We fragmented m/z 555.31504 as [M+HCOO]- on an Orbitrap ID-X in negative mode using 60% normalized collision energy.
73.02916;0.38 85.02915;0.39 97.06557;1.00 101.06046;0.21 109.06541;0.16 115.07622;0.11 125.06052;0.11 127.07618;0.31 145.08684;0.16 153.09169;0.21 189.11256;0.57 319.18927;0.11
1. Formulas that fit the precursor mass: C27H46F4O2S (+2.7 ppm), C29H45ClF2N2O (-3.9 ppm), C23H45F2N4O4P (+4.3 ppm), C28H46O8 (-4.8 ppm), C24H44F6O4 (+4.8 ppm); 62 CHNOPSFCl formulas within 5 ppm
2. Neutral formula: C28H46O8
3. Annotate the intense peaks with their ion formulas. 189.11256 C9H17O4-; 153.09169 C9H13O2-; 127.07618 C7H11O2-; 109.06541 C7H9O-; 101.06046 C5H9O2-; 97.06557 C6H9O-; 85.02915 C4H5O2-; 73.02916 C3H5O2-
